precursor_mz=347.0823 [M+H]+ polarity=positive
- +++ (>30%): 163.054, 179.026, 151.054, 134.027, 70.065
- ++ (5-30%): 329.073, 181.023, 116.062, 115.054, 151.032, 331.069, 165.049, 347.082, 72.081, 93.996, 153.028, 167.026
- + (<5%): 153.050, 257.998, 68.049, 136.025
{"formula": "C14H19ClN2O4S", "smiles": "c1c(Cl)cccc1CC(CNS(=O)(=O)N1CCCC1)C(=O)O", "instrument": "Bruker timsTOF Pro 2", "collision_energy": "stepped 20/40/60 eV", "ccs": "168.3"}
